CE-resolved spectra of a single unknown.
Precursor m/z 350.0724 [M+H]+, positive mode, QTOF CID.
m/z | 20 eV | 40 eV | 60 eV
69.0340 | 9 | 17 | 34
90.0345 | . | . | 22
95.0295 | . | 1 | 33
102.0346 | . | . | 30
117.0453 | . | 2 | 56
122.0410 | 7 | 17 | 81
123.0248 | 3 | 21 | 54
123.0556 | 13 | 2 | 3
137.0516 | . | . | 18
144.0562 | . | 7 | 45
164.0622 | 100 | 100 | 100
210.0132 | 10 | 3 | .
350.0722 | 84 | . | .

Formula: C14H12FN5O3S
Smiles: O=S(=O)(Cc1noc(C2CC2)n1)c1nnc(-c2ccccc2F)[nH]1
